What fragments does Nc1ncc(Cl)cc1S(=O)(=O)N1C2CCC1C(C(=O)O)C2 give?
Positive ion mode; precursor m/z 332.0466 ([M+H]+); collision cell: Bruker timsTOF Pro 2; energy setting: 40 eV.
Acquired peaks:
127.0060=100|124.0761=53 "C7H10NO+"|80.0500=23 "C5H6N+"|142.0867=18 "C7H12NO2+"|99.9954=13|81.0704=12 "C6H9+"|79.0547=10 "C6H7+"|190.9679=9 "C5H4ClN2O2S+"|92.0374=9 "C5H4N2+"|143.0012=5|96.0811=5 "C6H10N+"
